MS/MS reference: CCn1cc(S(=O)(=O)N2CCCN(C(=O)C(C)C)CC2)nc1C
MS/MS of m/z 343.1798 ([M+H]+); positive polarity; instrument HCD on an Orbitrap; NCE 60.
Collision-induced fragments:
191.048 25 C6H11N2O3S+
163.053 10 C5H11N2O2S+
157.042 6 C6H9N2OS+
132.080 25
117.057 17
115.032 7 C4H7N2S+
111.091 100 C6H11N2+
99.091 21 C5H11N2+
98.083 9 C5H10N2+
83.060 13 C4H7N2+
70.065 11 C4H8N+
58.065 9 C3H8N+
56.049 26 C3H6N+
44.049 11 C2H6N+
43.054 11 C3H7+
41.038 6 C3H5+
